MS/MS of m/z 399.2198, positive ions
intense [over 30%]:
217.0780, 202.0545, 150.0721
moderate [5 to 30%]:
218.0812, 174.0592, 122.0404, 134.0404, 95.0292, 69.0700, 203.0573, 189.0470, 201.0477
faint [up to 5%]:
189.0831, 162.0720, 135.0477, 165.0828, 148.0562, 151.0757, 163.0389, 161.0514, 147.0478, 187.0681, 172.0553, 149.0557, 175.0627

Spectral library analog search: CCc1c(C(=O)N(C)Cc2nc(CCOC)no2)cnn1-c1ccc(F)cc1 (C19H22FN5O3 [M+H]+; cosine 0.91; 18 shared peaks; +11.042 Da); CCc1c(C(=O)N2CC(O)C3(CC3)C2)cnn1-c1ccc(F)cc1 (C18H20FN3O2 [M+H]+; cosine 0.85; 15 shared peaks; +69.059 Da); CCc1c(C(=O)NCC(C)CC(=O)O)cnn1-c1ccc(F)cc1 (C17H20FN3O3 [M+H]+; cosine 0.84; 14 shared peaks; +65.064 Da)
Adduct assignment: [M+H]+
Neutral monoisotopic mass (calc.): 398.2118
Empirical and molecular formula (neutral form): C22H27FN4O2
Which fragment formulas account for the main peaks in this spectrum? 217.0780 C12H10FN2O+, 202.0545 C11H7FN2O+, 174.0592 C10H7FN2+, 95.0292 C6H4F+, 69.0700 C5H9+
Suggested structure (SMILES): CCc1c(C(=O)N2CCN(C(=O)C3CCCC3)CC2)cnn1-c1ccc(F)cc1
Title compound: 1-cyclopentanecarbonyl-4-[5-ethyl-1-(4-fluorophenyl)-1H-pyrazole-4-carbonyl]piperazine
Which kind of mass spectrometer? Bruker timsTOF Pro 2
CE: 60 eV
Collision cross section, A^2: 200.2
